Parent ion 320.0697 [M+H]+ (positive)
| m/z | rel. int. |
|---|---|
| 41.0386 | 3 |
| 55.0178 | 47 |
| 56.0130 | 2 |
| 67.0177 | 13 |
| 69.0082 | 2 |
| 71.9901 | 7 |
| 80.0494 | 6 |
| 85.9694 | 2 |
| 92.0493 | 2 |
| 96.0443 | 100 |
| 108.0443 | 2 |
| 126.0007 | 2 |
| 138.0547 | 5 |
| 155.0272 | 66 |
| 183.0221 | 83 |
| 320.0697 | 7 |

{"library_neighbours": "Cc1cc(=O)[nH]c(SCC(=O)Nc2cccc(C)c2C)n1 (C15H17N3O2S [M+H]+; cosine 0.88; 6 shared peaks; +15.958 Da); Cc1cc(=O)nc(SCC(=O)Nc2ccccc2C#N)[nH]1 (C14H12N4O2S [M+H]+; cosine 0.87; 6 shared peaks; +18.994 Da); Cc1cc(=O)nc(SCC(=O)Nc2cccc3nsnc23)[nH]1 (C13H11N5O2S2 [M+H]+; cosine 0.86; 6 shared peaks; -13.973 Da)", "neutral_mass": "319.0627", "formula": "C14H13N3O4S", "groups": "amide; thioether; benzene ring; pyrimidine", "smiles": "Cc1cc(=O)nc(SCC(=O)Nc2ccc3c(c2)OCO3)[nH]1", "instrument": "Orbitrap ID-X, MSn scans merged into one pseudo-MS2", "collision_energy": "NCE 15/20/40/60 merged"}
